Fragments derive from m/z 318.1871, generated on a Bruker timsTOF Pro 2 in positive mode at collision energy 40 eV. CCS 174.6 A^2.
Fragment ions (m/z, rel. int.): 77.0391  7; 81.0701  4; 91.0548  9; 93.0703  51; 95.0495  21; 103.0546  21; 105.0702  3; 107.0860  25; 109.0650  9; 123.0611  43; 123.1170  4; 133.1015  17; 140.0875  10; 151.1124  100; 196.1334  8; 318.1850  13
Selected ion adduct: [M+H]+. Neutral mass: 317.1791. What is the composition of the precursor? C19H25FNO2+. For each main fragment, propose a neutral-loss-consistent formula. 123.0611 C8H8F+, 107.0860 C8H11+, 103.0546 C8H7+, 95.0495 C6H7O+, 93.0703 C7H9+. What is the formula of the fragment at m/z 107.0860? C8H11+. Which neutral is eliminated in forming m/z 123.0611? C11H17NO2. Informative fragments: 91.0548 = benzyl/tropylium; 77.0391 = phenyl. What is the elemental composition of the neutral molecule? C19H24FNO2. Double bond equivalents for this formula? 8. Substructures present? amide; alcohol; benzene ring; aryl fluoride. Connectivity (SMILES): C(Cc1cccc(F)c1)NC(=O)C12CC3CC(CC(O)(C3)C1)C2.
